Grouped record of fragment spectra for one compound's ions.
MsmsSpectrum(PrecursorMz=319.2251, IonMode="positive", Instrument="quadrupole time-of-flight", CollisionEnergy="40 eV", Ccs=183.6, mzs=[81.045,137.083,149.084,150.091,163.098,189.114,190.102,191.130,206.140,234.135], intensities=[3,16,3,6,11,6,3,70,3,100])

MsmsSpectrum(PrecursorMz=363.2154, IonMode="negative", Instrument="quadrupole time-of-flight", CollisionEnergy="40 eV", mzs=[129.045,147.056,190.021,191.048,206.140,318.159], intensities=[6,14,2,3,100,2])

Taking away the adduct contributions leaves 318.2178 from 319.2251 as [M+H]+; 318.2172 from 363.2154 as [M+HCOO]-.
Q: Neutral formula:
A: C16H26N6O
Q: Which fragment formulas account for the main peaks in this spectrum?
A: from the [M+HCOO]- precursor, 206.140 C10H16N5-, 129.045 C8H5N2-
Q: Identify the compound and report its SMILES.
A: CNc1cc(N2CCCC2CNC(=O)NCC=C(C)C)ncn1
